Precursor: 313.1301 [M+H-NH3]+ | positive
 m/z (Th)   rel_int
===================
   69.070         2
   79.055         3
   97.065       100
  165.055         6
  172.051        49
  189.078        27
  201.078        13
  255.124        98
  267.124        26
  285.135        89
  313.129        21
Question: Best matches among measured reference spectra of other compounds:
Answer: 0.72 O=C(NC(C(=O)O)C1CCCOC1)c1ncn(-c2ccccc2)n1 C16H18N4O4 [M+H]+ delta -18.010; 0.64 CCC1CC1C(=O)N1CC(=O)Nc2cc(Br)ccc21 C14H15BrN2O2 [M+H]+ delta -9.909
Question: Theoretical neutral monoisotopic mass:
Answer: 329.1488
Question: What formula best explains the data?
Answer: C16H19N5O3
Question: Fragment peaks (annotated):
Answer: 285.135 C15H17N4O2+; 255.124 C14H15N4O+; 189.078 C9H9N4O+; 172.051 C9H6N3O+; 97.065 C6H9O+
Question: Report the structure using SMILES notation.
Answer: NC(=O)C1(CNC(=O)c2cnn(-c3ccccc3)n2)CCOCC1
Question: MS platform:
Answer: Bruker timsTOF Pro 2
Question: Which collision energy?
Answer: 20 eV
Question: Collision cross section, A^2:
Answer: 175.2
